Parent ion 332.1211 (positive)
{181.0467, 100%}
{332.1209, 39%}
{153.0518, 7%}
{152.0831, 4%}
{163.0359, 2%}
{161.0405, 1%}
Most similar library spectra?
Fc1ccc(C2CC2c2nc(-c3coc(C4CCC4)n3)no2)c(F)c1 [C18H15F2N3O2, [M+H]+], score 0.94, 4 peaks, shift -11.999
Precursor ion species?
[M+H]+
Elemental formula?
C17H15F2N3O2
Double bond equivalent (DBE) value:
11
Proposed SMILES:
CCCc1nc(-c2noc(C3CC3c3ccc(F)cc3F)n2)co1
Instrument:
Bruker timsTOF Pro 2
Which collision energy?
20 eV
Collision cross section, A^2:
183.8
